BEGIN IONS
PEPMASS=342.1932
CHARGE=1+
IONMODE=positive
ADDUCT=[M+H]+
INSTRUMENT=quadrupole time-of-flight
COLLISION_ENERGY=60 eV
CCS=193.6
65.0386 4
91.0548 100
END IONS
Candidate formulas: C18H23N5O2 (+2.2 ppm), C14H29ClFN3O3 (-6.5 ppm), C15H27N5O2S (-7.7 ppm), C11H28N5O5P (+9.1 ppm); 32 CHNOPSFCl formulas within 10 ppm
Neutral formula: C18H23N5O2
Parent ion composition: C18H24N5O2+
Which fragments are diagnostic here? 91.0548 = benzyl/tropylium
Deduced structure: c1ccccc1Cn1cc(C(C)NC(=O)N2CC(=O)N(CC)C2)cn1
